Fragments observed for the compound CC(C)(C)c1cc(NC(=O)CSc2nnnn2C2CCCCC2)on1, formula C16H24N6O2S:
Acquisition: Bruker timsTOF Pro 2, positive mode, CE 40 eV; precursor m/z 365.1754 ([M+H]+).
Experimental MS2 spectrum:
strong (>30%): 115.0080 [C2H3N4S+] 141.1031 [C7H13N2O+] 143.0029 [C3H3N4OS+] 167.0823 [C8H11N2O2+] 185.0748 [C8H13N2OS+]
medium (5-30%): 83.0861 [C6H11+] 85.0399 [C3H5N2O+] 110.0606 [C6H8NO+] 126.0922 [C7H12NO+] 153.1030 [C8H13N2O+] 171.0592 [C7H11N2OS+] 213.0701 [C9H13N2O2S+]
Collision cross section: 197.6
